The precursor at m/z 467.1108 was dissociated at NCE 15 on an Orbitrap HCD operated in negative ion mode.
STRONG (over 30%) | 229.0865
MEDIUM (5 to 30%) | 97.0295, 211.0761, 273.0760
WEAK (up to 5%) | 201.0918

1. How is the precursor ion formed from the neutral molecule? [M+Cl]-
2. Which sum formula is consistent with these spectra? C22H24O9
3. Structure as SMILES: C=C1C(=O)OC2C1C(OC(=O)C(=CC)COC(C)=O)C(O)C(C)=C1C(=O)C3OC3(C)C12
